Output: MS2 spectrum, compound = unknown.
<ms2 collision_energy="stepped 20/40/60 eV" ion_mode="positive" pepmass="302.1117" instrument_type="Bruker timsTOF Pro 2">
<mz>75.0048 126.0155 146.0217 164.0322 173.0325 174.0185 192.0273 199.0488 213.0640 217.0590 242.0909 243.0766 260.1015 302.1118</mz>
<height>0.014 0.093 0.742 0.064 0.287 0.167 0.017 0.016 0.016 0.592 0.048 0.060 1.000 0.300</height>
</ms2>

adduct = [M+H]+
formula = C13H14F3N3O2
smiles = c1(C(=O)N2CCN(C(C)=O)CC2)ccc(C(F)(F)F)cn1
name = 1-{4-[5-(trifluoromethyl)pyridine-2-carbonyl]piperazin-1-yl}ethan-1-one
